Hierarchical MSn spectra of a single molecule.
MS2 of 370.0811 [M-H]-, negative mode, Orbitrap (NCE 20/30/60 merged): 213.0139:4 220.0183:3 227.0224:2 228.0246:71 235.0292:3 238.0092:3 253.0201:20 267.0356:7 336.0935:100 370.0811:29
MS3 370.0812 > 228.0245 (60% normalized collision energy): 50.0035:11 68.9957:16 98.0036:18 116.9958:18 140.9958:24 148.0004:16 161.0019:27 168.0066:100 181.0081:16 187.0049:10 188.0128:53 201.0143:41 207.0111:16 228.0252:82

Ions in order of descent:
C14H14F6N3S- -(C6H10N2S)-> C8H4F6N-
Formula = C14H15F6N3S
Smiles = C(NC(=S)Nc1cc(C(F)(F)F)cc(C(F)(F)F)c1)C1CCCN1
